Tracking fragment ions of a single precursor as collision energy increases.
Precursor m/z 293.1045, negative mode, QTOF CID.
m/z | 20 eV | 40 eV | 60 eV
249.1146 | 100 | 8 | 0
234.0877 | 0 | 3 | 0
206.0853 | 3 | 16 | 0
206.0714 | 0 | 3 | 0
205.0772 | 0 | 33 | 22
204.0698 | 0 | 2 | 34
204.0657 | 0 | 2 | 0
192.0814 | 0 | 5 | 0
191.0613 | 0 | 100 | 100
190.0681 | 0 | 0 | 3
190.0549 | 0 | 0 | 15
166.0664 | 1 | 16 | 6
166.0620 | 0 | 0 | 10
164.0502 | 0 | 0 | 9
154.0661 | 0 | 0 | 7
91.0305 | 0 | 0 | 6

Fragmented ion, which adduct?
[M-H]-
Annotate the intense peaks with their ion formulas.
249.1146 C15H13N4-, 166.0664 C12H8N-
Which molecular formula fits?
C16H14N4O2
Structure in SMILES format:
Cc1c(C=Cc2cnnn2C)nc2ccccc2c1C(=O)O
